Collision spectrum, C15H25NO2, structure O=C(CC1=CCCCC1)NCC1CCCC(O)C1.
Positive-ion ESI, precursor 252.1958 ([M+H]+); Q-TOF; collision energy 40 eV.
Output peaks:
95.0860,100 "C7H11+"
67.0541,20 "C5H7+"
81.0696,15 "C6H9+"
112.1130,14 "C7H14N+"
93.0695,11 "C7H9+"
79.0536,8 "C6H7+"
123.0806,7 "C8H11O+"
77.0383,6 "C6H5+"
